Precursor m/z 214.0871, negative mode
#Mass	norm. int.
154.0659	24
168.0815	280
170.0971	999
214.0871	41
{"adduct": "[M-H]-", "neutral_mass": "215.0946", "formula": "C13H13NO2", "fragments": "170.0971 C12H12N-; 168.0815 C12H10N-", "rdbe": "8", "smiles": "CC1(C)CC1(C(=O)O)c1cccc(C#N)c1", "instrument": "Orbitrap ID-X", "collision_energy": "15% (normalized)"}
